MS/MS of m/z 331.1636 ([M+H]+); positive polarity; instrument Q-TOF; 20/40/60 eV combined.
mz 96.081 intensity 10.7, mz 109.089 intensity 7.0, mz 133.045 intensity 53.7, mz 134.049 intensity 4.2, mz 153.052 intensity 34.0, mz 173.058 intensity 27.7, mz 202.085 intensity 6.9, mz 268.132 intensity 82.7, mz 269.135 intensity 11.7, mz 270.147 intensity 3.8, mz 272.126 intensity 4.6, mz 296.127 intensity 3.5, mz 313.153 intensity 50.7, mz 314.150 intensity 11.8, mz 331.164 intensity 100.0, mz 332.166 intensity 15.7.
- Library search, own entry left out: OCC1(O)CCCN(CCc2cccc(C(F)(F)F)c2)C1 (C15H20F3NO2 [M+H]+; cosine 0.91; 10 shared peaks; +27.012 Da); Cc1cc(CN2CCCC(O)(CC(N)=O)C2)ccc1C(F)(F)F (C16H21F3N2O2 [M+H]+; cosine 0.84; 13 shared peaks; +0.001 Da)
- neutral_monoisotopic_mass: 330.1555
- Which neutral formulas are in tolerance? C11H27FN4O2S2 (+1.1 ppm), C16H21F3N2O2 (+2.5 ppm), C21H24ClF (+3.8 ppm), C22H19FN2 (+9.4 ppm); 47 CHNOPSFCl formulas within 10 ppm
- Formula: C16H21F3N2O2
- Label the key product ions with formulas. 313.153 C16H20F3N2O+; 272.126 C14H17F3NO+; 270.147 C15H19F3N+; 268.132 C15H17F3N+; 202.085 C10H11F3N+; 173.058 C9H8F3+; 109.089 C7H11N+; 96.081 C6H10N+
- List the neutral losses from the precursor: H2O (water) to 313.153
- Which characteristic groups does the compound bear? amide; alcohol; tertiary amine; benzene ring; piperidine; trifluoromethyl
- Structure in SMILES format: NC(=O)CC1(O)CCCN(CCc2cccc(C(F)(F)F)c2)C1
